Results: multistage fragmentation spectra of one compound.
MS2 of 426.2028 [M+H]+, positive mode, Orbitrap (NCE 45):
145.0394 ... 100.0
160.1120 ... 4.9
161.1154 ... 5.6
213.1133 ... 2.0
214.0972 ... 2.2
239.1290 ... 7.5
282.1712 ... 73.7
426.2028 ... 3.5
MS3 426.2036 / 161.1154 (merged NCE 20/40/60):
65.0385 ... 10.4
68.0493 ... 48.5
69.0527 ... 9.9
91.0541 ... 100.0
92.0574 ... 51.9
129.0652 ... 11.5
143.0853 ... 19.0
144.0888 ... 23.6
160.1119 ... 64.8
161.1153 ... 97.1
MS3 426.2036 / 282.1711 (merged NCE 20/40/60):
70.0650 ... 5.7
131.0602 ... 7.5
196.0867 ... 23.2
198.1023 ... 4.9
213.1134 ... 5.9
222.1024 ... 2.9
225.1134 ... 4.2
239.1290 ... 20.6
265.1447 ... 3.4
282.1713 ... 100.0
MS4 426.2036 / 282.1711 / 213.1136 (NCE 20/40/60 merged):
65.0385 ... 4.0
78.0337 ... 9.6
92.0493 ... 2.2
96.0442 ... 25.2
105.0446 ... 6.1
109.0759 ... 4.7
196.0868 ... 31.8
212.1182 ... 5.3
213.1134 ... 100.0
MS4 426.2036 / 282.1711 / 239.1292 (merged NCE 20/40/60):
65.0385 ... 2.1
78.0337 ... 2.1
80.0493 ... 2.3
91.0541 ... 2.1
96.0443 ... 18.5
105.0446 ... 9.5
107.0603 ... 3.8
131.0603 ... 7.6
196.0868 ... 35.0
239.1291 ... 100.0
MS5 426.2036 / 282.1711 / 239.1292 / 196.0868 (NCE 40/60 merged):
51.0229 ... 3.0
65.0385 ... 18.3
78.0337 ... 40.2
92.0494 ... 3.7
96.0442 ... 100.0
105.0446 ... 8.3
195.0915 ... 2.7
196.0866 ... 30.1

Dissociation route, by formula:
C24H24N7O+, minus C8H4N2O gives C16H20N5+, minus C4H7N gives C12H13N4+
C24H24N7O+, minus C8H4N2O gives C16H20N5+, minus C2H5N gives C14H15N4+, minus C2H5N gives C12H10N3+
Formula: C24H23N7O
Smiles: O=C(c1ccc2nc[nH]c2c1)N1CCN(c2nc(-c3ccccn3)nc3c2CCC3)CC1
